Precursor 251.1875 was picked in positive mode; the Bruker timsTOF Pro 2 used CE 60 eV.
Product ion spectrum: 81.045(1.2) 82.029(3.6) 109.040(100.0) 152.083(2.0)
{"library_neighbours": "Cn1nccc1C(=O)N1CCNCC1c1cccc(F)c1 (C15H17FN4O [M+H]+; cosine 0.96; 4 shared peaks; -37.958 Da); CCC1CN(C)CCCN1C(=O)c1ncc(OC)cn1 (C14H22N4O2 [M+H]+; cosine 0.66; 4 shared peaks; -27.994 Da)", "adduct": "[M+H]+", "neutral_mass": "250.1794", "candidate_formulas": "C10H23FN4O2 (-1.1 ppm), C13H22N4O (+3.4 ppm), C12H27ClN2O (-3.9 ppm); 5 CHNOPSFCl formulas within 10 ppm", "formula": "C13H22N4O", "fragments": "109.040 C5H5N2O+, 82.029 C4H4NO+", "rdbe": "5", "name": "1-methyl-N-[2-(3-methylpiperidin-1-yl)ethyl]-1H-pyrazole-4-carboxamide", "smiles": "CC1CCCN(CCNC(=O)c2cnn(C)c2)C1"}
